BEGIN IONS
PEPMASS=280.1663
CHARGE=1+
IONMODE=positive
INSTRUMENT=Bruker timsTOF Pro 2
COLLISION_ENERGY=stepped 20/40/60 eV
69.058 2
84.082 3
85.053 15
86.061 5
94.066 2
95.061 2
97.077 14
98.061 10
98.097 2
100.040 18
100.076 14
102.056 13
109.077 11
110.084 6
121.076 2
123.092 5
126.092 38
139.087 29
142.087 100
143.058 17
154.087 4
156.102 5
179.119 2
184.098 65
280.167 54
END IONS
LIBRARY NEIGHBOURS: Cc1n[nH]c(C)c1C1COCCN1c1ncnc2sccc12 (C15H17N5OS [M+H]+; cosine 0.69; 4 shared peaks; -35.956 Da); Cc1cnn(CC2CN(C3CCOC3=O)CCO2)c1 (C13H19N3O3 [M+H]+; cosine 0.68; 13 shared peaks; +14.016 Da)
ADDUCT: [M+H]+
CANDIDATE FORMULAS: C11H22FN3O4 (-1.5 ppm), C14H21N3O3 (+2.6 ppm), C12H23F2N3S (+3.4 ppm), C8H22N7O2P (+6.3 ppm); 11 CHNOPSFCl formulas within 10 ppm
FORMULA: C14H21N3O3
SMILES: C=CCOCC(=O)N1CCOCC1c1c(C)n[nH]c1C
